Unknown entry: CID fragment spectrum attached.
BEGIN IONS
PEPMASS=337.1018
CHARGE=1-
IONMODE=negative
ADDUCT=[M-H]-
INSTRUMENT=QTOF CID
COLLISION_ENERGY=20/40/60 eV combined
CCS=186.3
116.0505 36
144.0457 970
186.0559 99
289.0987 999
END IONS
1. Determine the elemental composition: C19H18N2O2S
2. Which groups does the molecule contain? amide, thioether, benzene ring, pyridine
3. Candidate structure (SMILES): CSCC(NC(=O)c1cc2ccccc2c(=O)[nH]1)c1ccccc1
